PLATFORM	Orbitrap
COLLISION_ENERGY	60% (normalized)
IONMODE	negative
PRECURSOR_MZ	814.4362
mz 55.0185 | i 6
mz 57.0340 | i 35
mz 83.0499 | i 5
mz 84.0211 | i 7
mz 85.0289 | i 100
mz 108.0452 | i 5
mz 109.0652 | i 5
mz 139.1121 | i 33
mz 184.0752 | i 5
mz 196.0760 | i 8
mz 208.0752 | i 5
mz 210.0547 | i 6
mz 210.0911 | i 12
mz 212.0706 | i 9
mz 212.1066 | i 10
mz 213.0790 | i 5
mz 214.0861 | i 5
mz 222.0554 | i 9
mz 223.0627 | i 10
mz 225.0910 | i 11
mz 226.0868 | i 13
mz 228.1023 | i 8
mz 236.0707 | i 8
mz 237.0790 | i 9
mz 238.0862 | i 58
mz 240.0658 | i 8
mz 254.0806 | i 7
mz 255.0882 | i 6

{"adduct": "[M+HCOO]-", "neutral_mass": "769.4401", "formula": "C43H63NO11", "fragments": "139.1121 C9H15O-, 85.0289 C4H5O2-, 84.0211 C4H4O2-, 57.0340 C3H5O-, 55.0185 C3H3O-", "name": "selamectin", "smiles": "COC1CC(OC2C(C)=CCC3CC(CC4(CCC(C)C(C5CCCCC5)O4)O3)OC(=O)C3C=C(C)C(=NO)C4OCC(=CC=CC2C)C34O)OC(C)C1O"}
